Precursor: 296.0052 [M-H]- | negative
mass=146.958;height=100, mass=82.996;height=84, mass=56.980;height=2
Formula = C12H11NO4S2
Fragments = 146.958 C4H3O2S2-; 82.996 C4H3S-
Smiles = c1ccccc1C(NS(=O)(=O)c1cccs1)C(=O)O
Instrument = Orbitrap ID-X
Collision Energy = merged NCE 15/20/60
